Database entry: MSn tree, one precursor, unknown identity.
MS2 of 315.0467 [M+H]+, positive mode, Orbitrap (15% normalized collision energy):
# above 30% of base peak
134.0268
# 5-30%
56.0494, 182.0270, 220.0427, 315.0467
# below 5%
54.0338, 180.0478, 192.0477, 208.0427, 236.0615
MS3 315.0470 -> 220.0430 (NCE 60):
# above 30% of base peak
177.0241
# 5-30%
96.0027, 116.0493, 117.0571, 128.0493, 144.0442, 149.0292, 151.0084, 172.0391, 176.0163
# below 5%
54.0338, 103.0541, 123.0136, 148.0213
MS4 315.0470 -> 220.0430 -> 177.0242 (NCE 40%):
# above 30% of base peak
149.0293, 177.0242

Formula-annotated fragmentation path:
C12H15N2O4S2+ -(CH5NO2S)-> C11H10NO2S+ -(C2H3O)-> C9H7NOS+
formula	C12H14N2O4S2
smiles	COc1cccc2sc(OC3CN(S(C)(=O)=O)C3)nc12
